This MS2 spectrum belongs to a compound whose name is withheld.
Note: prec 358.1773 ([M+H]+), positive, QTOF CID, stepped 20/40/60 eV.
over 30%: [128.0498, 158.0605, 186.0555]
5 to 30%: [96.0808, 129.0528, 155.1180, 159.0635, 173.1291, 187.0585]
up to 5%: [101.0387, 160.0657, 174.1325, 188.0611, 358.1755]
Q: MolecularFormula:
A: C19H23N3O4
Q: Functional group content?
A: amide; alcohol; benzene ring; pyridine; piperidine
Q: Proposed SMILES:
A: CNC(=O)CC1(O)CCCN(C(=O)Cn2ccc3ccccc3c2=O)C1
